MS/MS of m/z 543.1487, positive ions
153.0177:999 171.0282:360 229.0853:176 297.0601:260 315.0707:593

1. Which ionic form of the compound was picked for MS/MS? [M+H]+
2. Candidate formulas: C16H28ClFN10O4S2 (+1.0 ppm), C27H26O12 (-1.8 ppm), C17H35O15PS (-3.7 ppm), C29H24Cl2N6O (+4.7 ppm); 321 CHNOPSFCl formulas within 5 ppm
3. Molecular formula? C27H26O12
4. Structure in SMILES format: O=C(OCC1OC(Oc2ccc(C=Cc3cc(O)cc(O)c3)cc2)C(O)C(O)C1O)c1cc(O)c(O)c(O)c1
5. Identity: Resveratrol 4'-(6-galloylglucoside)
6. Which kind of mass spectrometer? Orbitrap ID-X
7. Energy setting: NCE 15
